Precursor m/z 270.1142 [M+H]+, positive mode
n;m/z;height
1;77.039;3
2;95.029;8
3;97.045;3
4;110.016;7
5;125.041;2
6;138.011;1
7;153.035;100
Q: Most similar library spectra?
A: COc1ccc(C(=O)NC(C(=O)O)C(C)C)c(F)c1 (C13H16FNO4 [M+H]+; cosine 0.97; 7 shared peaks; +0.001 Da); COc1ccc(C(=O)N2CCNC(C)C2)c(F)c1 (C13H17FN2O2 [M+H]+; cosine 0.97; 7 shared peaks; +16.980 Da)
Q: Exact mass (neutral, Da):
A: 269.1063
Q: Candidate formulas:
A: C13H16FNO4 (+2.2 ppm), C11H18F3NOS (+3.0 ppm), C7H17FN5O3P (+6.0 ppm); 19 CHNOPSFCl formulas within 10 ppm
Q: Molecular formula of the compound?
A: C13H16FNO4
Q: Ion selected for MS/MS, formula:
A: C13H17FNO4+
Q: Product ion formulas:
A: 153.035 C8H6FO2+, 110.016 C6H3FO+, 95.029 C6H4F+
Q: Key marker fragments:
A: 77.039 = phenyl
Q: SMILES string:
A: COc1ccc(C(=O)NC(C)C(C)C(=O)O)c(F)c1
Q: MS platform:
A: Bruker timsTOF Pro 2
Q: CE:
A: 40 eV
Q: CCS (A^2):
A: 155.9
